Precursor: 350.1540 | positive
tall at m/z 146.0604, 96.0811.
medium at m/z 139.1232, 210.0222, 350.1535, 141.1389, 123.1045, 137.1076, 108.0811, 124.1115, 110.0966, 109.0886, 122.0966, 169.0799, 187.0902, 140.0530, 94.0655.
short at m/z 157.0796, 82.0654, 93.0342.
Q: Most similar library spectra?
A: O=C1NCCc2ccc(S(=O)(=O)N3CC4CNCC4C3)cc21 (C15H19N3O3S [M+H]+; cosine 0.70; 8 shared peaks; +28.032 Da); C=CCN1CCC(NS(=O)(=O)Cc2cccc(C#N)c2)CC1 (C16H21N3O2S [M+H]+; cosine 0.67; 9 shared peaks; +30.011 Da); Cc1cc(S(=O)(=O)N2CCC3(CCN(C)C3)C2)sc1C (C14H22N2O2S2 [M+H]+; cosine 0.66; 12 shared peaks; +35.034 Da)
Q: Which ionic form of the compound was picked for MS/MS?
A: [M+H]+
Q: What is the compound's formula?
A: C17H23N3O3S
Q: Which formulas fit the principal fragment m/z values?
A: 210.0222 C9H8NO3S+; 146.0604 C9H8NO+; 141.1389 C8H17N2+; 139.1232 C8H15N2+; 137.1076 C8H13N2+; 123.1045 C8H13N+; 108.0811 C7H10N+; 96.0811 C6H10N+
Q: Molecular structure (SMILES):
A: CN1CCC2CCN(S(=O)(=O)CCc3noc4ccccc34)C2C1
Q: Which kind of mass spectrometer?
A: Bruker timsTOF Pro 2
Q: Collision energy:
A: 40 eV
Q: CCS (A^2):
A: 173.4
